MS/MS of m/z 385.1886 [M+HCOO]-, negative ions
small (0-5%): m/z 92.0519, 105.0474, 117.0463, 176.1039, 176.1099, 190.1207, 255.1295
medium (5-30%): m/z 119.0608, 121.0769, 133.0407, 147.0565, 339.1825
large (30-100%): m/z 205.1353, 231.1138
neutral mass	340.1899
formula	C19H24N4O2
fragments	231.1138 C13H15N2O2-; 205.1353 C12H17N2O-; 147.0565 C8H7N2O-
groups	amide; urea; benzene ring; pyridine
smiles	CC(C)CC(=O)Nc1cccc(CNC(=O)NCc2cccnc2)c1
instrument	Bruker timsTOF Pro 2
collision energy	40 eV
ccs	195.8
